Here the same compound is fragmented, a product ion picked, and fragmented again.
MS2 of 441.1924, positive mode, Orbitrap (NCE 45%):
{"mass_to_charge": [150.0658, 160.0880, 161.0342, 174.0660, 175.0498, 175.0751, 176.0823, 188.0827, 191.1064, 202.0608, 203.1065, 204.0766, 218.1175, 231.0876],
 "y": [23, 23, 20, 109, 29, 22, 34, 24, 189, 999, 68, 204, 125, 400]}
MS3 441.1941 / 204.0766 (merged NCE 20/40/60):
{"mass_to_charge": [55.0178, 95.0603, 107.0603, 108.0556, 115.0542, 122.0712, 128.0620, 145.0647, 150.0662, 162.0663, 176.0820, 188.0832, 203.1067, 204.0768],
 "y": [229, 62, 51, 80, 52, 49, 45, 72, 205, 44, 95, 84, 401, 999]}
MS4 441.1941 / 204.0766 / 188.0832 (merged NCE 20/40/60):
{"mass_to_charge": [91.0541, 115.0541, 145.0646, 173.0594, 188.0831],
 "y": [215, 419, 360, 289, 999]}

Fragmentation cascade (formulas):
C23H26FN4O4+, minus C13H16FNO2 gives C10H10N3O2+, minus O gives C10H10N3O+
ADDUCT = [M+H]+
FORMULA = C23H25FN4O4
SMILES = COc1cc(OC)cc(C2(F)CCN(C(=O)c3ccc(=O)n(-c4cnn(C)c4)c3)CC2)c1
